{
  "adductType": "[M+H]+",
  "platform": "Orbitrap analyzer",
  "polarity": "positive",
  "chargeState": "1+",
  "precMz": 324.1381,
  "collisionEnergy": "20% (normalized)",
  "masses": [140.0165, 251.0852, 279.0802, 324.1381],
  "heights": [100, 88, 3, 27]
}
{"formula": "C15H21N3O3S", "smiles": "Cc1nc(C)c(C(=O)N2C(C(=O)N(C)C)CC3OCCC32)s1"}
